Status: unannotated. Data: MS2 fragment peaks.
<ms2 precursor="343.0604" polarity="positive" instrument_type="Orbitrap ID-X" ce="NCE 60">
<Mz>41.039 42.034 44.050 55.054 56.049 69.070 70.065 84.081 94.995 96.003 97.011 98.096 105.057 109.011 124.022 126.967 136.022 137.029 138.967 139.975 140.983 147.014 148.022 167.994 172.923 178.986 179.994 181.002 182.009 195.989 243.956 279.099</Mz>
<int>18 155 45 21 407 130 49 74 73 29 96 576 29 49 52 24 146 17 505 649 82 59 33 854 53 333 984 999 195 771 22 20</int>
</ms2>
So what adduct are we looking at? [M+H]+
Write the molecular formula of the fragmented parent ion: C14H19N2O2S3+
Molecular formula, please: C14H18N2O2S3
List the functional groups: sulfonamide; piperidine; thiophene; thiazole
SMILES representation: Cc1nc(-c2ccc(S(=O)(=O)N3CCC(C)CC3)s2)cs1
